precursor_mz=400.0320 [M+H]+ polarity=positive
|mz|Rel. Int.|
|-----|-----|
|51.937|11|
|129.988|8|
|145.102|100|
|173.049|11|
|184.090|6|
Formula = C15H18BrN3O3S
Smiles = CC(=O)N(C)C1CCN(S(=O)(=O)c2cc(Br)ccc2C#N)CC1
Name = N-[1-(5-bromo-2-cyanobenzenesulfonyl)piperidin-4-yl]-N-methylacetamide
Instrument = Bruker timsTOF Pro 2
Collision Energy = 40 eV
Ccs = 200.9
